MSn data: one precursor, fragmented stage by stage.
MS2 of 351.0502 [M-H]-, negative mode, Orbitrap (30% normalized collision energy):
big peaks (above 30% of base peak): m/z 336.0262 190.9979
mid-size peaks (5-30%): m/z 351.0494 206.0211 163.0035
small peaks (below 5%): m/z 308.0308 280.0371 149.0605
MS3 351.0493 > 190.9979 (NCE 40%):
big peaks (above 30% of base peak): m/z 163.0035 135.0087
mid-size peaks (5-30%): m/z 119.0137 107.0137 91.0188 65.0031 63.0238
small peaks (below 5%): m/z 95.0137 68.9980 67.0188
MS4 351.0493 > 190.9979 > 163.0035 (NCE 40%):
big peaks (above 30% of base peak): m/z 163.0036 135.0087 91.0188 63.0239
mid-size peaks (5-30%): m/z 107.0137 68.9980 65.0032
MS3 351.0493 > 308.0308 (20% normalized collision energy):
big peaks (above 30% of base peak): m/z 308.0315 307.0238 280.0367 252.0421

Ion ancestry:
C19H11O7- -(C10H8O2)-> C9H3O5- -(CO)-> C8H3O4-
C19H11O7- -(C2H3O)-> C17H8O6-
Predicted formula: C19H12O7. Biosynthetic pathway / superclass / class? Shikimates and Phenylpropanoids / Coumarins. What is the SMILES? COc1cc2cc(Oc3ccc4ccc(=O)oc4c3)c(=O)oc2cc1O. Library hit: Daphnoretin.
